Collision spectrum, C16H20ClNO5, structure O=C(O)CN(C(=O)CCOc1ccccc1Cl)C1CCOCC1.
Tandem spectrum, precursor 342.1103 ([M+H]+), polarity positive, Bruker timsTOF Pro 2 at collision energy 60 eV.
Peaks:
strong (>30%): 77.0387 111.0005 113.0151 141.0107
medium (5-30%): 67.0533 70.0657 75.0227 78.0471 85.0646 88.0396
weak (<5%): 74.0176 84.0442 91.0556 98.9988 105.0326 138.0648 139.0072
